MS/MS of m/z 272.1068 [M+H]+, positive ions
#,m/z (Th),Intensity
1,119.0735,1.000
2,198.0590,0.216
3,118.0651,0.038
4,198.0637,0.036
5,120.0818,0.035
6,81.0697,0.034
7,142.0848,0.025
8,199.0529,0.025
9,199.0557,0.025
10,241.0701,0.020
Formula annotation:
C11H17N3O3S
Which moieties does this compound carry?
aniline nitrogen, sulfonamide, urea, benzene ring
Structure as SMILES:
CNC(=O)NC(C)c1ccccc1NS(C)(=O)=O
Which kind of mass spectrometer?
Bruker timsTOF Pro 2
Which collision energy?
20 eV
CCS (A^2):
158.0
